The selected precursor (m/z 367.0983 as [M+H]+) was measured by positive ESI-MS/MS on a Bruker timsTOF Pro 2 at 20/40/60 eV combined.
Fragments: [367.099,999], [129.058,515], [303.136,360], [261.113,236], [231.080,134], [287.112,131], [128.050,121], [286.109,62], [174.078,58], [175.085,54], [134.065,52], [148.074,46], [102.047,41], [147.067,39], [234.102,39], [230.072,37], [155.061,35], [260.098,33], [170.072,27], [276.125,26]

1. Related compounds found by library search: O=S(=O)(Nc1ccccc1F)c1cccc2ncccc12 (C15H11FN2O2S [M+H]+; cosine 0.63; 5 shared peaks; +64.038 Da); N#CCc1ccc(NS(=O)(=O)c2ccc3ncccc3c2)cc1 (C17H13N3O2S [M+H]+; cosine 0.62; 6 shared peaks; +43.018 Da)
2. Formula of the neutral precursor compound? C17H14N6O2S
3. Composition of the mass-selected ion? C17H15N6O2S+
4. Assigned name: N-[4-(1-methyl-1H-pyrazol-4-yl)pyrimidin-2-yl]isoquinoline-5-sulfonamide
5. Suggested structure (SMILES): Cn1cc(-c2ccnc(NS(=O)(=O)c3cccc4cnccc34)n2)cn1
